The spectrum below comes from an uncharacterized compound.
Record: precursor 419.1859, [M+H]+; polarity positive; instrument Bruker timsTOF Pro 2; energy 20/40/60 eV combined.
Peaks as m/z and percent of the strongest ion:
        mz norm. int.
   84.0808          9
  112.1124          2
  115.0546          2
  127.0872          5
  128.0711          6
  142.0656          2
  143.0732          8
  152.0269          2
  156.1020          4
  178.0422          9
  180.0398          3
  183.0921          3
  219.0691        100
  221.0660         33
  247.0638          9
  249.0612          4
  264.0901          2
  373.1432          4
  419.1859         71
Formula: C21H27ClN4O3
Smiles: CCOC(=O)N1CCC(NC(=O)Cc2c(C)nn(-c3ccc(Cl)cc3)c2C)CC1
